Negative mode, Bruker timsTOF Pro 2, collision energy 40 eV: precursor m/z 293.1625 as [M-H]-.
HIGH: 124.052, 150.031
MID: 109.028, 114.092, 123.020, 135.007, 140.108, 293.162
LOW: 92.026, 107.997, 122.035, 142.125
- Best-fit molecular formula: C14H22N4O3
- Structural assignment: COc1nccc(NC(=O)N2CCC(O)CC(C)(C)C2)n1
